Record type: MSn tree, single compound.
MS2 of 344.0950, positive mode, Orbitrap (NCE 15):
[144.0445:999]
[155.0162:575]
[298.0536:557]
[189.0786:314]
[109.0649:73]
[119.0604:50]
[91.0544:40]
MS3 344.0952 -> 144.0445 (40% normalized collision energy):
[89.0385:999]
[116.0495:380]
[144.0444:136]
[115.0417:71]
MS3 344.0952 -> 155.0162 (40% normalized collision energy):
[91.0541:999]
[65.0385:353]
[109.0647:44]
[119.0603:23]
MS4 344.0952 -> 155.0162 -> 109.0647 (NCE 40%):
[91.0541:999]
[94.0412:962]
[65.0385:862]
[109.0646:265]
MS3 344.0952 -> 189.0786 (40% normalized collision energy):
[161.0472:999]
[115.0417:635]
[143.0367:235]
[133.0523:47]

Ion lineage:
C18H18NO4S+ -(C9H12O3S)-> C9H6NO+
C18H18NO4S+ -(C11H11NO2)-> C7H7O2S+
C18H18NO4S+ -(C7H7O2S)-> C11H11NO2+
{"adduct": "[M+H]+", "formula": "C18H17NO4S", "class": "Indolecarboxylic acids and derivatives", "name": "NOD-IN-1", "smiles": "O=S(=O)(c1ccc(C)cc1)n1c(C(=O)OCC)cc2ccccc21"}
